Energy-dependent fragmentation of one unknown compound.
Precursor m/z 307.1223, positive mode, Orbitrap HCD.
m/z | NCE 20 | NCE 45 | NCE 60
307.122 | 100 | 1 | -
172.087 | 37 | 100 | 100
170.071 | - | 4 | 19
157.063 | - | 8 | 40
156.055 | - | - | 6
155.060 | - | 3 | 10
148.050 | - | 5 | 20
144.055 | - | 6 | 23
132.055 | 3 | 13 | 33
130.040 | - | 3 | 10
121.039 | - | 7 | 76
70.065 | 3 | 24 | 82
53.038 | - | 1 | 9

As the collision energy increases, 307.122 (C14H19N4O2S+) gives way to 172.087 (C10H10N3+) as the dominant ion.
- Adduct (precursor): [M+H]+
- Which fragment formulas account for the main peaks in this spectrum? 172.087 C10H10N3+, 170.071 C10H8N3+, 157.063 C9H7N3+, 155.060 C10H7N2+, 144.055 C8H6N3+, 132.055 C7H6N3+, 70.065 C4H8N+
- What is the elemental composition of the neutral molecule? C14H18N4O2S
- Deduced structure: CN(C1CCN(c2ccc(C#N)cn2)C1)S(=O)(=O)C1CC1
